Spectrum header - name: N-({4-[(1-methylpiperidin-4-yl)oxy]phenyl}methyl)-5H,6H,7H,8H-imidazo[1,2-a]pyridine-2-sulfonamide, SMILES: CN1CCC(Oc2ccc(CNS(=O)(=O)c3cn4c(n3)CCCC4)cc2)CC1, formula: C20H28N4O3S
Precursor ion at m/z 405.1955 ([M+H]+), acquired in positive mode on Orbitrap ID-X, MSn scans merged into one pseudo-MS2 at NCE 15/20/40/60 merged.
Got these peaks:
- 42.0339|0.055
- 44.0496|0.047
- 55.0543|0.361
- 70.0652|0.171
- 98.0964|1.000
- 131.0855|0.044
- 204.1383|0.092
- 405.1954|0.053
